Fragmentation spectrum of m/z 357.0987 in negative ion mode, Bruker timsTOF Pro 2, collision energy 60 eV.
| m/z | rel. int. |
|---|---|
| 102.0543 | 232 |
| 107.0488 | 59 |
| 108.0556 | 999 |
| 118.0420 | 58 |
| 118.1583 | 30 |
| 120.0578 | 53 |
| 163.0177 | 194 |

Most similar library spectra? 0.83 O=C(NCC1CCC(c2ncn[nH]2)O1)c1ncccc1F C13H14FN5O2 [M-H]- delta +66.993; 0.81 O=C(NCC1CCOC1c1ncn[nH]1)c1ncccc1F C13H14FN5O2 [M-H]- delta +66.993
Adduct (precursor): [M-H]-
Molecular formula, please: C15H14F4N4O2
Which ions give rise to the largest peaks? 163.0177 C7H3F4-; 108.0556 C5H6N3-
Identify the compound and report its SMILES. O=C(NCC1CCOC1c1ncn[nH]1)c1ccc(F)c(C(F)(F)F)c1
